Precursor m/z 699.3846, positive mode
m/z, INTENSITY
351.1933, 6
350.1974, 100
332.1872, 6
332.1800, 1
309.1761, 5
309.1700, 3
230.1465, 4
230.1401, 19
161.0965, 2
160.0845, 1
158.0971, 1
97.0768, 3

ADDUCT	[2M+H]+
FORMULA	C20H23N5O
PRECURSOR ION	C40H47N10O2+
SMILES	n1(-c2ccc(N3CC(C)OC(c4ccccc4)C3)nn2)nc(C)cc1C
INSTRUMENT	Bruker timsTOF Pro 2
COLLISION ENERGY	60 eV
